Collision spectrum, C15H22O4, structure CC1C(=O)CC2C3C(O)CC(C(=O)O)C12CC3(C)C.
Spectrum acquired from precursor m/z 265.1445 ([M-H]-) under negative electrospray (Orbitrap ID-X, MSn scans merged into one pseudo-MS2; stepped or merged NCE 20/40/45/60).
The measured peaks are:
57.0344 90 C3H5O-, 83.0501 219 C5H7O-, 99.0815 201 C6H11O-, 101.0243 78 C4H5O3-, 132.0580 38 C9H8O-, 147.0815 324 C10H11O-, 163.1128 286 C11H15O-, 165.1283 620 C11H17O-, 172.0892 80 C12H12O-, 187.1125 290 C13H15O-, 203.1434 999 C14H19O-, 265.1431 247 C15H21O4-.
